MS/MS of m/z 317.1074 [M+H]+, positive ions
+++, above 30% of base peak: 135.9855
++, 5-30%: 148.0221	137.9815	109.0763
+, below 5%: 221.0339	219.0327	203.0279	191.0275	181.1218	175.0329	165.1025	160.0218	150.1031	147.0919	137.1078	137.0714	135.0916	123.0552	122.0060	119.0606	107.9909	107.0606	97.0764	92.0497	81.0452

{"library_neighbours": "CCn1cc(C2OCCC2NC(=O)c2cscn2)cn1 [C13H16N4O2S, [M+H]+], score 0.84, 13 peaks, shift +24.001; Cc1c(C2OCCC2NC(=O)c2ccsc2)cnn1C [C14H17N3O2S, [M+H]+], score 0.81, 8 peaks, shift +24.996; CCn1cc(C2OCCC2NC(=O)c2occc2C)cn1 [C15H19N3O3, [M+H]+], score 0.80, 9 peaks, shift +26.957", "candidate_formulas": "C12H23ClFO4P (-1.7 ppm), C15H16N4O2S (+2.3 ppm), C12H26ClO3PS (-8.7 ppm), C13H26Cl2O2S (-9.3 ppm); 62 CHNOPSFCl formulas within 10 ppm", "formula": "C15H16N4O2S", "name": "3-cyano-N-[(2R,3S)-2-(1-ethyl-1H-pyrazol-4-yl)oxolan-3-yl]thiophene-2-carboxamide", "smiles": "c1(C#N)ccsc1C(=O)NC1CCOC1c1cnn(CC)c1", "instrument": "Bruker timsTOF Pro 2", "collision_energy": "40 eV", "ccs": "172.4"}
